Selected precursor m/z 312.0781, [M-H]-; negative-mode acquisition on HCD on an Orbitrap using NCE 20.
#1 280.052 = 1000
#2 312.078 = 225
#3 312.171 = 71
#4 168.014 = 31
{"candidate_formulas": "C13H17Cl2N5 (-2.3 ppm), C9H20N3O5PS (-2.4 ppm), C16H12FN3O3 (-2.9 ppm); 28 CHNOPSFCl formulas within 5 ppm", "formula": "C16H12FN3O3", "precursor_ion": "C16H11FN3O3-", "fragments": "280.052 C15H7FN3O2-", "class": "Benzophenones", "groups": "ketone, methoxy, carbamate, benzene ring, imidazole, aryl fluoride", "name": "Flubendazole", "smiles": "COC(=O)Nc1nc2ccc(C(=O)c3ccc(F)cc3)cc2[nH]1"}
